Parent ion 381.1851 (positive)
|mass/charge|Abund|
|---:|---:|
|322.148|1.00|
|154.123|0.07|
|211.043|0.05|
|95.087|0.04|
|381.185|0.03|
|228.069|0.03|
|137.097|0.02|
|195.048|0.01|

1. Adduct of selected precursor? [M+H]+
2. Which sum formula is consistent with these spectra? C19H28N2O4S
3. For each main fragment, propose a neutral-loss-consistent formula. 322.148 C17H24NO3S+, 211.043 C10H11O3S+, 154.123 C9H16NO+, 95.087 C7H11+
4. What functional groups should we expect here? amide, sulfonamide, benzene ring
5. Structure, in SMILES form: C1CCCCC1C(CC(N)=O)NS(=O)(=O)c1cccc2c1OC(C)(C)C2
6. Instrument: Bruker timsTOF Pro 2
7. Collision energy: 20 eV
8. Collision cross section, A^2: 187.1
